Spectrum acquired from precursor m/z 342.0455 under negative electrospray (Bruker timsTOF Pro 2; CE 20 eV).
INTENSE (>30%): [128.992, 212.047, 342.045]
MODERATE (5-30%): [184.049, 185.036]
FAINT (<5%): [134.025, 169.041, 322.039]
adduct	[M-H]-
formula	C17H11ClFN3O2
rdbe	13
smiles	O=C(Nc1cccc(Oc2cccnn2)c1)c1cc(Cl)ccc1F
